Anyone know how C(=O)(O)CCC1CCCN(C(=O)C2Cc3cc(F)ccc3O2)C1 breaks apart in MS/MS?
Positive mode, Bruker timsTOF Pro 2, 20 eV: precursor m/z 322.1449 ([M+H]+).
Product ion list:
Mz 140.108 Int 100 | Mz 322.146 Int 63 | Mz 137.040 Int 10 | Mz 158.118 Int 7 | Mz 304.135 Int 4 | Mz 96.081 Int 3
Ion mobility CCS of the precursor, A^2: 172.2
